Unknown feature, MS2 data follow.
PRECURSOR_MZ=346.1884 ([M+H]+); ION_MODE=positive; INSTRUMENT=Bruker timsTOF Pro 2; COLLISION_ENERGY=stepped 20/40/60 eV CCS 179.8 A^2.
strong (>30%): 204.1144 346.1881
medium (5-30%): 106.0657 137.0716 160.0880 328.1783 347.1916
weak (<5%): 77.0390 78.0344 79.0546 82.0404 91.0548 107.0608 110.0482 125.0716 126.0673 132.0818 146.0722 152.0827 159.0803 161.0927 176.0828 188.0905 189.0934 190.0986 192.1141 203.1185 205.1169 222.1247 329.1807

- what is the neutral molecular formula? C17H23N5O3
- Best-matching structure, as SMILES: COc1cccnc1NCC1CC(c2nnc3n2CCOC3)CC1O
